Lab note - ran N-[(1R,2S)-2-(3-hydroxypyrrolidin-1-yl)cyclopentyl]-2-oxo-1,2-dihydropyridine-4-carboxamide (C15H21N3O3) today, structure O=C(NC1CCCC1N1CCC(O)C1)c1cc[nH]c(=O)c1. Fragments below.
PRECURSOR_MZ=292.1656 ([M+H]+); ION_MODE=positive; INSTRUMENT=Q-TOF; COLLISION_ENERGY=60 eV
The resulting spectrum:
# STRONG (30-100%)
93.0444 [C5H5N2+],94.0290 [C5H4NO+],111.0555 [C5H7N2O+],122.0238 [C6H4NO2+]
# MEDIUM (5-30%)
65.0385 [C5H5+],66.0339 [C4H4N+],67.0184 [C4H3O+],67.0544 [C5H7+],70.0289 [C3H4NO+],121.0398 [C6H5N2O+],139.0509 [C6H7N2O2+]
# WEAK (0-5%)
68.0500 [C4H6N+],70.0651 [C4H8N+],96.0804 [C6H10N+],113.0845 [C6H11NO+]
Ion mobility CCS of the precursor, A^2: 171.9
